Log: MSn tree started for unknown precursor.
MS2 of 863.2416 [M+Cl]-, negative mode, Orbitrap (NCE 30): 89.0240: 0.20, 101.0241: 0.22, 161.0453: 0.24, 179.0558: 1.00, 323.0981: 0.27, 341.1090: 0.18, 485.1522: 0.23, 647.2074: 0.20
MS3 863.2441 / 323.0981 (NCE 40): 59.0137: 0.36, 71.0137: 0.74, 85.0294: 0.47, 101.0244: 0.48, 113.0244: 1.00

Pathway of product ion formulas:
C30H52ClO26-, minus C18H33ClO16 gives C12H19O10-
Question: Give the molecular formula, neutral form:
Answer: C30H52O26
Question: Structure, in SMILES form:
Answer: OCC1OC(OC2(COC3(COC4(COC5(CO)OC(CO)C(O)C5O)OC(CO)C(O)C4O)OC(CO)C(O)C3O)OC(CO)C(O)C2O)C(O)C(O)C1O
Question: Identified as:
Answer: 1F-Fructofuranosylnystose
